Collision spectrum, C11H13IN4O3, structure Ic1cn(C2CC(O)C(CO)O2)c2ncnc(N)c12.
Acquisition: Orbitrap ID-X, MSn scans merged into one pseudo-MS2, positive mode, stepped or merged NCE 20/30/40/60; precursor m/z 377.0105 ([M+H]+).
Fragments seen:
{52.0181  24 | 53.0260  64 | 80.0368  59 | 91.0539  27 | 107.0477  639 | 117.0321  55 | 134.0585  543 | 260.9630  999 | 377.0109  38}
